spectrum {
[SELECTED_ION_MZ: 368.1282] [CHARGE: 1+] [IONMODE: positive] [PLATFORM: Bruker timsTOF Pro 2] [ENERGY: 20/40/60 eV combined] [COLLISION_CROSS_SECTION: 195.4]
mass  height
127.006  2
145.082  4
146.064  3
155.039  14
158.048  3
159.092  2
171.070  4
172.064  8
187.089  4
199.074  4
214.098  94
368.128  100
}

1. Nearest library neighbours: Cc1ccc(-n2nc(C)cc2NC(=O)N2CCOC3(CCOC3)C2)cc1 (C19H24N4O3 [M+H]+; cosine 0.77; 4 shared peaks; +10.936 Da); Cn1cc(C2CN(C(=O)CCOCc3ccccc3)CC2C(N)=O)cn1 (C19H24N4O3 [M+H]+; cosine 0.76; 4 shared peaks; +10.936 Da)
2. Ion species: [M+H]+
3. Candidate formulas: C19H18ClN5O (+2.5 ppm), C20H13N7O (+7.5 ppm), C11H19F2N7O3S (-7.9 ppm), C19H23F2NS2 (-8.4 ppm), C12H17N9O3S (+9.3 ppm); 100 CHNOPSFCl formulas within 10 ppm
4. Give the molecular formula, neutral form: C19H18ClN5O
5. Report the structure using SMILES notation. c1(-c2ccc(C)c(NC(=O)c3nc(C4CC4)ncc3Cl)c2)ccnn1C
